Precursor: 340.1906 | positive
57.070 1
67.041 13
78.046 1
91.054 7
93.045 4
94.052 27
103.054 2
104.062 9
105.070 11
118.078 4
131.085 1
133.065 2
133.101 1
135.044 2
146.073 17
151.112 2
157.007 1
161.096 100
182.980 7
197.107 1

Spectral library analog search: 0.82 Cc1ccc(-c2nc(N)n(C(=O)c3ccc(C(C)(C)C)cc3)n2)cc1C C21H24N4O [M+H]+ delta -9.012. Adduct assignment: [M+H]+. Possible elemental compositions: C21H25NO3 (-0.4 ppm), C11H23F2N7O3 (+0.8 ppm), C13H27ClFN5O2 (-1.2 ppm), C16H28F3NOS (-3.1 ppm), C15H31Cl2N3O (-3.2 ppm); 16 CHNOPSFCl formulas within 5 ppm. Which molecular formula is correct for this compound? C21H25NO3. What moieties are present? amide; benzene ring. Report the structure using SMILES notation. CCCc1cc2c(cc1NC(=O)c1ccc(C(C)(C)C)cc1)OCO2. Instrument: Orbitrap ID-X. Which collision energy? NCE 60%.
